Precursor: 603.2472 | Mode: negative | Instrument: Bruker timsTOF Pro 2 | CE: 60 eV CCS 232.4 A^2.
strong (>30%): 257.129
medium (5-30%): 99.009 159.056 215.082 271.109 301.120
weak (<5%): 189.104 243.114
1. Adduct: [2M-H]-
2. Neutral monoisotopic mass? 302.1267
3. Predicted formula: C16H18N2O4
4. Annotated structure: O=C(O)C1CC(=O)N(c2cccc(N3CCCCC3=O)c2)C1
